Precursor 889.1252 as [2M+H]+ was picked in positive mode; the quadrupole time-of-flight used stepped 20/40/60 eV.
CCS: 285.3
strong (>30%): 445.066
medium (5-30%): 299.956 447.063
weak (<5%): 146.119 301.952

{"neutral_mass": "444.0580", "formula": "C18H21ClN2O5S2", "smiles": "C1C(CCO)C(CO)CN1C(=O)c1ccc(NS(=O)(=O)c2ccc(Cl)s2)cc1"}
